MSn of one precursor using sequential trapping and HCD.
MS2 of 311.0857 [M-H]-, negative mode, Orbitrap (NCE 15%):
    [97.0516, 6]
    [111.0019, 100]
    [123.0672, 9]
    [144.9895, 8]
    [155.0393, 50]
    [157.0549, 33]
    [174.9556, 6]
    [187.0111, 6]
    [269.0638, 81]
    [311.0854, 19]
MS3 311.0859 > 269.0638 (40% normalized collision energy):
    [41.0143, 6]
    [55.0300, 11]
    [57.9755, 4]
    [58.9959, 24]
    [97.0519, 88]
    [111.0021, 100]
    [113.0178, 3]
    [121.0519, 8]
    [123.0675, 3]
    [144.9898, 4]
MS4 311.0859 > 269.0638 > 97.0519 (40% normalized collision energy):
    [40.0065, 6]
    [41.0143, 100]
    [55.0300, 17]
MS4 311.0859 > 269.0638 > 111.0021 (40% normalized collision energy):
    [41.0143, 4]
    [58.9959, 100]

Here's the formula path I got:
C10H15N8S2- -(CH2N2)-> C9H13N6S2- -(C6H8N2S2)-> C3H5N4-
C10H15N8S2- -(CH2N2)-> C9H13N6S2- -(C5H10N4S)-> C4H3N2S-
formula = C10H16N8S2
smiles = CN=C(NC#N)NCCSCc1csc(N=C(N)N)n1
name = Tiotidine
